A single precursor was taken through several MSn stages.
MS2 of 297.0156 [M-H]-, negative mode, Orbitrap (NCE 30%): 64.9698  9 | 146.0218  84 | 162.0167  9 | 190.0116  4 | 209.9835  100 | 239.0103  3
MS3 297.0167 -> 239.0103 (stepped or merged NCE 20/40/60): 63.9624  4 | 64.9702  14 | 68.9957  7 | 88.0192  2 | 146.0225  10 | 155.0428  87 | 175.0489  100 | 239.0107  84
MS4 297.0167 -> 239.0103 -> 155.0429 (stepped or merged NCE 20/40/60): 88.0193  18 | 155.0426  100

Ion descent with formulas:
C9H8F3N2O4S- -(C2H2O2)-> C7H6F3N2O2S-
Formula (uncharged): C9H9F3N2O4S. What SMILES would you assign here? CN(CC(=O)O)S(=O)(=O)c1ccc(C(F)(F)F)nc1.
